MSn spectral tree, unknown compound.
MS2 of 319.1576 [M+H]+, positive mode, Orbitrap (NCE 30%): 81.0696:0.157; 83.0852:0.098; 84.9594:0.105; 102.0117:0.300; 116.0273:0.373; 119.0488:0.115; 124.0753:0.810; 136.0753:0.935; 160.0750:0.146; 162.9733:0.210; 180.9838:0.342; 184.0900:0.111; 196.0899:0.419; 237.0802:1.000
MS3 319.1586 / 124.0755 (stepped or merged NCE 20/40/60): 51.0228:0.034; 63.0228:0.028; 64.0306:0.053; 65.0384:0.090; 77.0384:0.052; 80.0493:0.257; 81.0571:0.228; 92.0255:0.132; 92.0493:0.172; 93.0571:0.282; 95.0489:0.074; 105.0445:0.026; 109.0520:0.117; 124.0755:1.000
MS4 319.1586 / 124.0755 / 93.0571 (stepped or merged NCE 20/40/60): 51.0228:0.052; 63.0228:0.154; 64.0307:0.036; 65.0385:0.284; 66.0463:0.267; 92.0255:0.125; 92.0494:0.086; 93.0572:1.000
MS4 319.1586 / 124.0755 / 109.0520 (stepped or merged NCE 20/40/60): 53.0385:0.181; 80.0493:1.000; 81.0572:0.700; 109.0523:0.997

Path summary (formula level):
C16H23N4OS+, minus C9H13N3S gives C7H10NO+, minus CH3O gives C6H7N+
C16H23N4OS+, minus C9H13N3S gives C7H10NO+, minus CH3 gives C6H7NO+
- Suggest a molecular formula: C16H22N4OS
- Structural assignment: COc1cccc(NCc2n[nH]c(=S)n2C2CCCCC2)c1
